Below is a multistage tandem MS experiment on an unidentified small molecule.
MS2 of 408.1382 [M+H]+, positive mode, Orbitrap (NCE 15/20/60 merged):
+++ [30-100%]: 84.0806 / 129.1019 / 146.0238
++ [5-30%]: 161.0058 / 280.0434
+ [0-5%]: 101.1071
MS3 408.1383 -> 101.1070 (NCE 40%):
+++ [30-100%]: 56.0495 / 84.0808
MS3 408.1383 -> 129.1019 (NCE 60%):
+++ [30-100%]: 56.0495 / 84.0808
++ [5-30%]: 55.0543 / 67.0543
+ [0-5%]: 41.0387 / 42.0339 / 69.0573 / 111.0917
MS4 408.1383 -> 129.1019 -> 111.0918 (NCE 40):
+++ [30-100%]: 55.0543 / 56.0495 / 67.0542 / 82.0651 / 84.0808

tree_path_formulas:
C22H22N3O3S+ -(C17H9NO3S)-> C5H13N2+
C22H22N3O3S+ -(C16H9NO2S)-> C6H13N2O+ -(H2O)-> C6H11N2+
formula: C22H21N3O3S
smiles: O=C(Nc1ccccc1C(=O)NC1CCCCNC1=O)c1cc2ccccc2s1
name: ANA-12
